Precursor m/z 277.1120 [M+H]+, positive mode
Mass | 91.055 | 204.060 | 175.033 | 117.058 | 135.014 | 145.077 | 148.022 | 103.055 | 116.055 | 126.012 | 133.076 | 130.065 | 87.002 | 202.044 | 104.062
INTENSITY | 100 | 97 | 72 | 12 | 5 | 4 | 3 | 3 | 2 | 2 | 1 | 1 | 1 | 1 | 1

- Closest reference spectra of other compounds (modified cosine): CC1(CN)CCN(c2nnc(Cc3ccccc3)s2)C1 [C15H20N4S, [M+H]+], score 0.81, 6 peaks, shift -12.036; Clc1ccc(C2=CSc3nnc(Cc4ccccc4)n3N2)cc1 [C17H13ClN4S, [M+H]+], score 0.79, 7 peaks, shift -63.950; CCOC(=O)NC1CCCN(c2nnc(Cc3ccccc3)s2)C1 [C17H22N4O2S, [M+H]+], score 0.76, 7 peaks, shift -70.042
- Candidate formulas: C13H16N4OS (+0.9 ppm), C8H11F3N8 (-4.2 ppm), C12H20O5S (+5.7 ppm); 25 CHNOPSFCl formulas within 10 ppm
- Suggest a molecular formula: C13H16N4OS
- Formula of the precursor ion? C13H17N4OS+
- Identify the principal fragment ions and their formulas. 204.060 C10H10N3S+; 175.033 C9H7N2S+; 91.055 C7H7+
- Any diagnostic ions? 91.055 = benzyl/tropylium
- SMILES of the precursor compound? CCNC(=O)CNc1nnc(Cc2ccccc2)s1
- Instrument: Bruker timsTOF Pro 2
- Energy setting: 40 eV
- Collision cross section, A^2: 166.5
